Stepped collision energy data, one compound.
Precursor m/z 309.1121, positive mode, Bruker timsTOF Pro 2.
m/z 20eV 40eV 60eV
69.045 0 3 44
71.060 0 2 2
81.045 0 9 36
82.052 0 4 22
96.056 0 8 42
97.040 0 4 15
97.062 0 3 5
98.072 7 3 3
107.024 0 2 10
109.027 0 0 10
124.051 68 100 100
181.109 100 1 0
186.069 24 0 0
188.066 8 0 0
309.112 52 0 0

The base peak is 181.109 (C8H13N4O+) when the collision energy is low and 124.051 (C5H6N3O+) when it is high.
ADDUCT: [M+H]+
FRAGMENTS: 186.069 C9H13ClNO+, 181.109 C8H13N4O+, 124.051 C5H6N3O+, 97.040 C4H5N2O+, 96.056 C4H6N3+, 82.052 C4H6N2+, 81.045 C4H5N2+, 69.045 C3H5N2+
FORMULA: C14H17ClN4O2
SMILES: CC(CNC(=O)Nc1cnn(C)c1)Oc1cccc(Cl)c1
